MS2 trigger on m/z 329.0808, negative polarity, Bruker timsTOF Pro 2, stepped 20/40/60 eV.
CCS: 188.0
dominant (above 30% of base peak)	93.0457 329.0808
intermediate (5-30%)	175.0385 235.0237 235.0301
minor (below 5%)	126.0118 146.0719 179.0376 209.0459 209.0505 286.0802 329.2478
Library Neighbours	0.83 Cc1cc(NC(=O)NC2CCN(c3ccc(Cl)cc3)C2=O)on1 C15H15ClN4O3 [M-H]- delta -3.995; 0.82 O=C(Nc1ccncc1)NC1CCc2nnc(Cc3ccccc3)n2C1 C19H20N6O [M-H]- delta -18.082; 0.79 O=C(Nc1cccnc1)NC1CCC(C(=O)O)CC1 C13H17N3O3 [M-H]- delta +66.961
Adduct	[M-H]-
Formula	C16H15ClN4O2
Name	3-[1-(2-chlorophenyl)-2-oxopyrrolidin-3-yl]-1-(pyridin-4-yl)urea
Smiles	O=C(Nc1ccncc1)NC1CCN(c2ccccc2Cl)C1=O
